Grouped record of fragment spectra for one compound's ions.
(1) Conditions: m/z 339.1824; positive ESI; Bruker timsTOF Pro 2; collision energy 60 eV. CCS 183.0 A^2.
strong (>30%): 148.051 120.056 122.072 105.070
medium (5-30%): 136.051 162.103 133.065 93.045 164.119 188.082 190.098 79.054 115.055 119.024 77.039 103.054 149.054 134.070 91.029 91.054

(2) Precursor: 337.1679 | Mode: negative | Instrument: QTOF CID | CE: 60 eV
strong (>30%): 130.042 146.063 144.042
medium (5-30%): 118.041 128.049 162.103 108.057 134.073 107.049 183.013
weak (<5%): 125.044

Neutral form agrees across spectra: 338.1751 from 339.1824 as [M+H]+; 338.1752 from 337.1679 as [M-H]-.
{"formula": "C19H22N4O2", "fragments": "from the [M-H]- precursor, 162.103 C9H12N3-, 144.042 C7H4N4-, 130.042 C7H4N3-, 128.049 C9H6N-, 118.041 C6H4N3-", "smiles": "c1cccc2c1CC(O)C2NC(=O)Nc1cccnc1N1CCCC1", "name": "3-[(1R,2S)-2-hydroxy-2,3-dihydro-1H-inden-1-yl]-1-[2-(pyrrolidin-1-yl)pyridin-3-yl]urea"}
